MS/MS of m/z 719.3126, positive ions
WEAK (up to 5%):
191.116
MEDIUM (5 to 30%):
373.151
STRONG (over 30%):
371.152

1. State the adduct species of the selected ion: [2M+Na]+
2. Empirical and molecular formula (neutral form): C17H24N4O2S
3. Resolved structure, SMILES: CCSc1ccc(NC(=O)N2CCCC(N3CCCC3=O)C2)cn1
4. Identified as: N-[6-(ethylsulfanyl)pyridin-3-yl]-3-(2-oxopyrrolidin-1-yl)piperidine-1-carboxamide
5. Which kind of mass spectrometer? Bruker timsTOF Pro 2
6. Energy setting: 40 eV
7. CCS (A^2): 258.1
